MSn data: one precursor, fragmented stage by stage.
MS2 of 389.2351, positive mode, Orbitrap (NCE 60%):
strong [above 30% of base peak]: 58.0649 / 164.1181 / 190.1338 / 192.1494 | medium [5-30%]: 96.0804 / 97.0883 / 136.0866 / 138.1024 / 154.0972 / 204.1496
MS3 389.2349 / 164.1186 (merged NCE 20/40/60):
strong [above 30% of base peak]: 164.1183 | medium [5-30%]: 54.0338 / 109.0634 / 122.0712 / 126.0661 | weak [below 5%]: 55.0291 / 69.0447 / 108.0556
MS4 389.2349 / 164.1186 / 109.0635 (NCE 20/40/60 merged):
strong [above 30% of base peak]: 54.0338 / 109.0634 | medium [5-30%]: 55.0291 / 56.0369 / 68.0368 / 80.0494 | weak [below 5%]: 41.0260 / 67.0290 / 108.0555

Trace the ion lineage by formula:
C21H30FN4O2+, minus C12H16FNO2 gives C9H14N3+, minus C4H7 gives C5H7N3+
ADDUCT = [M+H]+
FORMULA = C21H29FN4O2
SMILES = OC(COc1ccccc1F)CN1CCCC(c2nnc3n2CCCCC3)C1
